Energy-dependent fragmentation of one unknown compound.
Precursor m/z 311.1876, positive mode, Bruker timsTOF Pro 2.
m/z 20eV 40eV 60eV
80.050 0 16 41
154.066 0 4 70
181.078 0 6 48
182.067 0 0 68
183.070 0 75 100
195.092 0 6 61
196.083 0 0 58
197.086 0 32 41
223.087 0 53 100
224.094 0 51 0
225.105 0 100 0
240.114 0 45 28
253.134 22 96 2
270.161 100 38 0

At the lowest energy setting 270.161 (C16H20N3O+) is the base peak; at the highest, 223.087 (C14H11N2O+) is.
adduct: [M+H]+
fragments: 270.161 C16H20N3O+; 253.134 C16H17N2O+; 240.114 C14H14N3O+; 224.094 C14H12N2O+; 223.087 C14H11N2O+
formula: C18H22N4O
smiles: CCc1nc(C)ncc1C(=O)N1CCN(CC)c2ccccc21
